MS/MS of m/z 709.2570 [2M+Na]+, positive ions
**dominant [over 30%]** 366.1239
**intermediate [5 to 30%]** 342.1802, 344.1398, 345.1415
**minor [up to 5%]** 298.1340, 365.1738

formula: C18H18FN3O3
instrument: Bruker timsTOF Pro 2
collision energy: stepped 20/40/60 eV
ccs: 248.8
